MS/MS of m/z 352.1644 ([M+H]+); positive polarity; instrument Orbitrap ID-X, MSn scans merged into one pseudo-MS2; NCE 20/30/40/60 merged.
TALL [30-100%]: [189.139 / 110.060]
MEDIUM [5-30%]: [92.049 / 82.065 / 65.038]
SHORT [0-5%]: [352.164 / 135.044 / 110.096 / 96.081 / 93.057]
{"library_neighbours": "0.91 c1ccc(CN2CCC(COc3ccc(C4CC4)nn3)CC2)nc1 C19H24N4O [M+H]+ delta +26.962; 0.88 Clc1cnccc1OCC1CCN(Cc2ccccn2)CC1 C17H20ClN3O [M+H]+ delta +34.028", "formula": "C18H20F3N3O", "fragments": "189.139 C12H17N2+; 110.060 C6H8NO+; 92.049 C6H6N+; 82.065 C5H8N+; 65.038 C5H5+", "name": "2-({1-[(pyridin-2-yl)methyl]piperidin-4-yl}methoxy)-6-(trifluoromethyl)pyridine", "smiles": "c1ccc(OCC2CCN(Cc3ccccn3)CC2)nc1C(F)(F)F"}
